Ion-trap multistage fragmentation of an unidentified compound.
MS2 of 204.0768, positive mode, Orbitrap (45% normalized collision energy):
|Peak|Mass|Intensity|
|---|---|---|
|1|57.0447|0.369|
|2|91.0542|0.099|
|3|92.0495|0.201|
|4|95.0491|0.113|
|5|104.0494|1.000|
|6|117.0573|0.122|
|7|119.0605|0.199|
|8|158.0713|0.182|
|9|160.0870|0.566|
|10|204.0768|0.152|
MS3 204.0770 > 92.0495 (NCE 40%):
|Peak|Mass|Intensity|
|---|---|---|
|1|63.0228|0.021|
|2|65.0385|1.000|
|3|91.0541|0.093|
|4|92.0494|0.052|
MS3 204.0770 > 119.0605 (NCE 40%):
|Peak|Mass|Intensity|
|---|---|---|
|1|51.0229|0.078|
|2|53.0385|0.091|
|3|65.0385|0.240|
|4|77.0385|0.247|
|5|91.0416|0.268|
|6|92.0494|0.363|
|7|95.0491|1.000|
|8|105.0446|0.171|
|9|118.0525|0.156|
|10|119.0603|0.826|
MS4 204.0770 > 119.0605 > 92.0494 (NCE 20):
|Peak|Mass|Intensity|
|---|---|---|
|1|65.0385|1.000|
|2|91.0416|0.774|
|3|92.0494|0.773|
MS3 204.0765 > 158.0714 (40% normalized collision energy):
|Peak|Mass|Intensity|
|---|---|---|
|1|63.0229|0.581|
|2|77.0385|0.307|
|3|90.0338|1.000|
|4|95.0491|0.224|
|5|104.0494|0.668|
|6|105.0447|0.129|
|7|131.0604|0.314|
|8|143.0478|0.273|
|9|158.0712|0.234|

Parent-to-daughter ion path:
C10H10N3O2+ -(CH2O2)-> C9H8N3+
Adduct: [M+H]+
Formula: C10H9N3O2
Smiles: Cn1cnc(-c2ccc(C(=O)O)cc2)n1
Name: 4-(1-methyl-1H-1,2,4-triazol-3-yl)benzoic acid
